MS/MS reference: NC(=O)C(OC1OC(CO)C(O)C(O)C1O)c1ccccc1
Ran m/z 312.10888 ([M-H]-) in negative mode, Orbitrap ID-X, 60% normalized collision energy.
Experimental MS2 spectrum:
41.00299 (6, C2HO-), 41.99820 (100, CNO-), 44.99786 (11, CHO2-), 55.01855 (14, C3H3O-), 59.01347 (22, C2H3O2-), 71.01350 (17, C3H3O2-), 73.02934 (6, C3H5O2-), 85.02928 (7, C4H5O2-)
